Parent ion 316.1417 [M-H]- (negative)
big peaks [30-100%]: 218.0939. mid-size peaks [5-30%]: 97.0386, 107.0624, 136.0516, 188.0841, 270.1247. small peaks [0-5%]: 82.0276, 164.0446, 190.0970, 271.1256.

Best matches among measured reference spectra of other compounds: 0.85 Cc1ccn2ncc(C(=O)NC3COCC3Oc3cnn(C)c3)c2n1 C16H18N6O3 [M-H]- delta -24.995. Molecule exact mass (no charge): 317.1488. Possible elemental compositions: C15H19N5O3 (+0.6 ppm), C15H27NO2S2 (+2.1 ppm), C12H23ClF3N3O (+2.5 ppm), C15H22ClF2N3 (+6.1 ppm), C10H25F2N5S2 (-9.4 ppm); 31 CHNOPSFCl formulas within 10 ppm. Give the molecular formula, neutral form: C15H19N5O3. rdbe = 9. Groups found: amide; pyrazole. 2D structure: Cn1cc(OC2COCC2NC(=O)c2cc(C3CC3)[nH]n2)cn1. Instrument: Bruker timsTOF Pro 2. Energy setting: stepped 20/40/60 eV. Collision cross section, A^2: 183.6.
